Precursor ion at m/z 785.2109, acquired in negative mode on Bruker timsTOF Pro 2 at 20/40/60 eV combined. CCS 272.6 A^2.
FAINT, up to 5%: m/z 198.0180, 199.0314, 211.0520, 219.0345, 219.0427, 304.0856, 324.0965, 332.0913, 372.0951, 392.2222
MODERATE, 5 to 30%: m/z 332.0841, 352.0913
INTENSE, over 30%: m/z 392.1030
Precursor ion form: [2M-H]-
Neutral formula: C19H15F4N3O2
Major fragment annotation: 392.1030 C19H14F4N3O2-; 332.0841 C19H11FN3O2-
Give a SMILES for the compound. Cc1ccc(-n2[nH]c(C(=O)NC(c3ccc(F)cc3)C(F)(F)F)cc2=O)cc1
What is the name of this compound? 1-(4-methylphenyl)-5-oxo-N-[2,2,2-trifluoro-1-(4-fluorophenyl)ethyl]-2,5-dihydro-1H-pyrazole-3-carboxamide
